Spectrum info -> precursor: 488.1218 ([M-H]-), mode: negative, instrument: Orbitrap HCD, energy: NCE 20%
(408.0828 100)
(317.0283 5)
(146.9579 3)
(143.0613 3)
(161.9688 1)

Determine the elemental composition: C25H23N5O2S2. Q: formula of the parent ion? C25H22N5O2S2-. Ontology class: Benzodiazepines / 1,4-benzodiazepines. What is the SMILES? c1ccccc1CC1CN(Cc2cnc[nH]2)c2ccc(C#N)cc2CN1S(=O)(=O)c1cccs1.
